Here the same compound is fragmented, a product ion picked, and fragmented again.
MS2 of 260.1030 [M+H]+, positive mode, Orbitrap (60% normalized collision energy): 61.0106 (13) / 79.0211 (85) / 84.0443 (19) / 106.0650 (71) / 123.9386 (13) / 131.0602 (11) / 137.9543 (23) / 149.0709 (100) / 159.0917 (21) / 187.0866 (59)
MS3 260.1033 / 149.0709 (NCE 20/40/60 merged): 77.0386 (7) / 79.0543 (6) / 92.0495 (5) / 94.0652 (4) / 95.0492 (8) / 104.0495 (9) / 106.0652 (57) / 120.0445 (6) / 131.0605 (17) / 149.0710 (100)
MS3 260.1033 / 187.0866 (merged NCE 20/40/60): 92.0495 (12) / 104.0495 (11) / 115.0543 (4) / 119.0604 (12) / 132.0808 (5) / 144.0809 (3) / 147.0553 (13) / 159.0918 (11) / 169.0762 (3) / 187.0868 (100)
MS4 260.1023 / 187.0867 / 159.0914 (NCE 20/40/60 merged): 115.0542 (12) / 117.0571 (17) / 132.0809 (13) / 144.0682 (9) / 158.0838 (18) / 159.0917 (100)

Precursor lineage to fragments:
C13H14N3O3+, minus C5H5NO2 gives C8H9N2O+
C13H14N3O3+, minus C2H3NO2 gives C11H11N2O+, minus CO gives C10H11N2+
Formula	C13H13N3O3
Name	Lenalidomide
Smiles	Nc1cccc2c1CN(C1CCC(=O)NC1=O)C2=O
